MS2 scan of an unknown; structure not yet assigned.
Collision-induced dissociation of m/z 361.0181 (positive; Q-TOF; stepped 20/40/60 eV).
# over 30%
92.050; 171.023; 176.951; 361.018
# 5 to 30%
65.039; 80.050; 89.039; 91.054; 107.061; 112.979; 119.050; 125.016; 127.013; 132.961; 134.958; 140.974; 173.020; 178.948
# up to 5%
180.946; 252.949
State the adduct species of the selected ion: [M+H]+. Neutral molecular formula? C14H14Cl2N2O3S. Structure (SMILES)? CCOc1c(S(=O)(=O)NCc2ccccn2)ccc(Cl)c1Cl.
